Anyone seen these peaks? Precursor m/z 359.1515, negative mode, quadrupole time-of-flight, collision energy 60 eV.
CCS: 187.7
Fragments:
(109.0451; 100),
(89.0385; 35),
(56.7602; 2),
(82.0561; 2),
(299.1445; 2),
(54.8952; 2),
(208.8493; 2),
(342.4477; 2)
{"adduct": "[M+HCOO]-", "formula": "C17H19FN4O", "name": "2-(3-fluorophenyl)-N-[1-(pyridazin-3-yl)piperidin-3-yl]acetamide", "smiles": "c1ccc(N2CCCC(NC(=O)Cc3cccc(F)c3)C2)nn1"}
